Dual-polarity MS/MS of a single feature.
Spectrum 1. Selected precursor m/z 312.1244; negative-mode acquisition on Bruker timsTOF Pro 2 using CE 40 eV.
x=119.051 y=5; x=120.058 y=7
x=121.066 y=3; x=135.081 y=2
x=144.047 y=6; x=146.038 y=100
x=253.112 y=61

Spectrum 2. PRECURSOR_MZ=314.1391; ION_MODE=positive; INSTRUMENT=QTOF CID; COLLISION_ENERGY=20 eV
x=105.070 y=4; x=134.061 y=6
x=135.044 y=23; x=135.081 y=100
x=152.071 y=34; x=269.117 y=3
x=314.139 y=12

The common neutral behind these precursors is 313.1317 from 312.1244 as [M-H]-; 313.1318 from 314.1391 as [M+H]+.
1. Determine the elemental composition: C18H19NO4
2. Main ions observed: from the [M+H]+ precursor, 152.071 C8H10NO2+, 135.081 C9H11O+, 135.044 C8H7O2+, 134.061 C8H8NO+, 105.070 C8H9+
3. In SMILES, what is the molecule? COc1ccc(C)cc1CC(=O)NCc1ccc(C(=O)O)cc1
4. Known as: 4-{[2-(2-methoxy-5-methylphenyl)acetamido]methyl}benzoic acid
